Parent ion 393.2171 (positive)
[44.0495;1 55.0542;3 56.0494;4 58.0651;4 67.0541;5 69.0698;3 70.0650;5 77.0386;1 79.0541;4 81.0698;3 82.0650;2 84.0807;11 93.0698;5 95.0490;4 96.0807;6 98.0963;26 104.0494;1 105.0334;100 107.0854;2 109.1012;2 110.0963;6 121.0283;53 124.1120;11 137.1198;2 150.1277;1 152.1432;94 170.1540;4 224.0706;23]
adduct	[M+H]+
formula	C24H28N2O3
fragments	224.0706 C14H10NO2+; 152.1432 C10H18N+; 124.1120 C8H14N+; 121.0283 C7H5O2+; 110.0963 C7H12N+; 105.0334 C7H5O+; 98.0963 C6H12N+; 84.0807 C5H10N+
diagnostic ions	105.0334 = benzoyl; 84.0807 = tetrahydropyridinium (piperidine type)
smiles	O=C(Nc1ccc(C(=O)OCC2CCCN3CCCCC23)cc1)c1ccccc1
instrument	Orbitrap ID-X
collision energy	60% (normalized)
